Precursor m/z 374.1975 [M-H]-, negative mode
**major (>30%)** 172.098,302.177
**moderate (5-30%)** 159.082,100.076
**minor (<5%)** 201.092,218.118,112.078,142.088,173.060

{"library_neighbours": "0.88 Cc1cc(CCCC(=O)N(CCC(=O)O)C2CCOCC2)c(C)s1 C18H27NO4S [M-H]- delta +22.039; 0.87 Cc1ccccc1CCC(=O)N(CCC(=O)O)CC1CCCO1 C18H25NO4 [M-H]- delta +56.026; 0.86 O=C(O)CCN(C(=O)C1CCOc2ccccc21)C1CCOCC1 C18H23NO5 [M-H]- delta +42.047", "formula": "C21H29NO5", "fragments": "302.177 C18H24NO3-; 172.098 C8H14NO3-; 159.082 C11H11O-", "name": "3-[2-(6-methoxy-1,2,3,4-tetrahydronaphthalen-1-yl)-N-(oxan-4-yl)acetamido]propanoic acid", "smiles": "COc1ccc2c(c1)CCCC2CC(=O)N(CCC(=O)O)C1CCOCC1", "instrument": "Bruker timsTOF Pro 2", "collision_energy": "40 eV", "ccs": "195.0"}
